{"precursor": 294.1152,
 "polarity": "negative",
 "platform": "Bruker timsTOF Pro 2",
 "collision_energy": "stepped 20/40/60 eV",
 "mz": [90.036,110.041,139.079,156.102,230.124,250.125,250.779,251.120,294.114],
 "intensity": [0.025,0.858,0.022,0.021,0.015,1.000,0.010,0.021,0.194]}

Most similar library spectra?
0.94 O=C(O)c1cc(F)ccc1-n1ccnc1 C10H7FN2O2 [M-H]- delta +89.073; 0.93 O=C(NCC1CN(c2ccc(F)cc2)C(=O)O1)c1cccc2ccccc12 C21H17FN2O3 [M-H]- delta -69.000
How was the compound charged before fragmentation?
[M-H]-
What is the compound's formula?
C15H18FNO4
Which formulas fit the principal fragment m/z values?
250.125 C14H17FNO2-; 110.041 C6H5FN-
Structural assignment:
O=C(O)c1cc(NC(=O)C(O)C2CCCCC2)ccc1F
